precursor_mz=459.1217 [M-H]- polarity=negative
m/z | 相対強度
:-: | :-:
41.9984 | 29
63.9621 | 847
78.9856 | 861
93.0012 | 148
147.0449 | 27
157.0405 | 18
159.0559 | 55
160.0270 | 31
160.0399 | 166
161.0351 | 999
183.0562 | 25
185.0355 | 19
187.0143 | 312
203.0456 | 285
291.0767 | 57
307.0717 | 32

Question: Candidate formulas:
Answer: C19H26Cl2N4O5 (+2.1 ppm), C22H24N2O7S (-3.1 ppm), C16H14F6N10 (-3.8 ppm), C30H20O5 (-4.6 ppm); 174 CHNOPSFCl formulas within 5 ppm
Question: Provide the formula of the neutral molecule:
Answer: C22H24N2O7S
Question: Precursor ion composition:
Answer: C22H23N2O7S-
Question: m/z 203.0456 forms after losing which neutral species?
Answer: C12H16O4S
Question: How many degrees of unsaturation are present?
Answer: 12
Question: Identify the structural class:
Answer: Isoindolines
Question: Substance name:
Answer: Apremilast
Question: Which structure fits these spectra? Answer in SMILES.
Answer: CCOc1cc(C(CS(C)(=O)=O)N2C(=O)c3cccc(NC(C)=O)c3C2=O)ccc1OC
Question: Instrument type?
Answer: Orbitrap ID-X
Question: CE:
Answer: 60% (normalized)
